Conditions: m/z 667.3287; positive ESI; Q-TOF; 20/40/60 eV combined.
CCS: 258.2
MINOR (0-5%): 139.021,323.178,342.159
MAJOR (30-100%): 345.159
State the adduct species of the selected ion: [2M+Na]+
Molecular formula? C17H23FN2O3
